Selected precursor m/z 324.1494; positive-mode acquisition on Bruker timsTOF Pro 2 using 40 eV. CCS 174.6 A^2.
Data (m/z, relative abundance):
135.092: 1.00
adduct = [M+H]+
formula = C14H21N5O2S
precursor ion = C14H22N5O2S+
fragments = 135.092 C8H11N2+
groups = sulfonamide, imidazole
smiles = Cc1nc(S(=O)(=O)N(C)Cc2cn3c(n2)CCCC3)cn1C
